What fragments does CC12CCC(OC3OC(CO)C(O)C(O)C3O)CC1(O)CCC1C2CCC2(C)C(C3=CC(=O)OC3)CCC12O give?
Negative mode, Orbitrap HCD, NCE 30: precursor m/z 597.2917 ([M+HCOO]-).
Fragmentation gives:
59.0138 [41], 71.0138 [65], 73.0295 [17], 89.0244 [60], 101.0245 [64], 113.0246 [48], 119.0350 [33], 143.0350 [14], 161.0457 [90], 179.0559 [19], 389.2313 [100], 551.2837 [13]
